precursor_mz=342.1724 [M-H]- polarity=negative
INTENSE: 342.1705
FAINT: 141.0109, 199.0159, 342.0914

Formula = C21H21N5
Instrument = Orbitrap ID-X
Collision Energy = NCE 20%
